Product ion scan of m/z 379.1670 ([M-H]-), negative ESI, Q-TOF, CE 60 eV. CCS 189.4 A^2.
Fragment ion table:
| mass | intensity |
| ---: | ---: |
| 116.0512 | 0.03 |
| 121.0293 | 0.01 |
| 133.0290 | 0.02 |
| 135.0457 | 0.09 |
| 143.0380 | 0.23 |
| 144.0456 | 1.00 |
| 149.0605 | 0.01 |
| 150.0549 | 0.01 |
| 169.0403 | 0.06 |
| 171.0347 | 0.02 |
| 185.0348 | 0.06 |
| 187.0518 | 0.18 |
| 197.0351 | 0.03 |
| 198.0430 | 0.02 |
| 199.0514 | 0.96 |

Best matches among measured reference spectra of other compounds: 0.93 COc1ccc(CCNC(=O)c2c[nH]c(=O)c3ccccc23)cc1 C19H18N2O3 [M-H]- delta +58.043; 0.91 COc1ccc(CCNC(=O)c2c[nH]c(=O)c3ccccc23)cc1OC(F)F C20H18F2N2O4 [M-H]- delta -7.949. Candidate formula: C22H24N2O4. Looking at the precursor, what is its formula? C22H23N2O4-. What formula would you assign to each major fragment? 199.0514 C11H7N2O2-; 187.0518 C10H7N2O2-; 144.0456 C9H6NO-; 143.0380 C9H5NO-; 135.0457 C8H7O2-. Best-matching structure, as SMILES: CCOc1ccc(CCNC(=O)c2c[nH]c(=O)c3ccccc23)cc1OCC.
